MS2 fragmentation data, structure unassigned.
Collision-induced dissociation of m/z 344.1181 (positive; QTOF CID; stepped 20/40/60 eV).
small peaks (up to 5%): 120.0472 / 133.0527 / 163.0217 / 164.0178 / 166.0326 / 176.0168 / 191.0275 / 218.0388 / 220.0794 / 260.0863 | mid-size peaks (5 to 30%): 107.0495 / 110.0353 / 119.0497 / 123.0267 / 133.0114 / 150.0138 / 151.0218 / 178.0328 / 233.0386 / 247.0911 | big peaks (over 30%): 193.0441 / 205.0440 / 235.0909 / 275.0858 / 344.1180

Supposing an [M+H]+ ion, M works out to 344.1181 - 1.0073 = 343.1108 Da.
The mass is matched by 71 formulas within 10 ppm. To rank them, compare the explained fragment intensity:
C16H17N5O2S +1.5 ppm, 100%
C11H18ClN9S +4.0 ppm, 100%
C13H15F2N5O4 +4.7 ppm, 100%
NOTE: C16H17N5O2S and C11H18ClN9S tie on coverage -> reporting C16H17N5O2S (+1.5 ppm, RDBE 11)
Fragment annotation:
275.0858 C14H15N2O2S+, loss of C2H3N3
247.0911 C13H15N2OS+, loss of C3H3N3O
235.0909 C12H15N2OS+, loss of C4H3N3O
233.0386 C11H9N2O2S+, loss of C5H9N3
205.0440 C10H9N2OS+, loss of C6H9N3O
193.0441 C9H9N2OS+, loss of C7H9N3O
178.0328 C9H8NOS+, loss of C7H10N4O
Substructures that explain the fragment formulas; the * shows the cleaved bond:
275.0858 *CC(=O)Nc1nc(-c2ccc(OC(C)C)cc2)cs1
235.0909 *Nc1nc(-c2ccc(OC(C)C)cc2)cs1
233.0386 *CC(=O)Nc1nc(-c2ccc(O*)cc2)cs1
205.0440 *C(=O)Nc1nc(-c2ccc(*)cc2)cs1
Result: N-{4-[4-(propan-2-yloxy)phenyl]-1,3-thiazol-2-yl}-2-(1H-1,2,4-triazol-1-yl)acetamide | C16H17N5O2S | CC(C)Oc1ccc(-c2csc(NC(=O)Cn3cncn3)n2)cc1
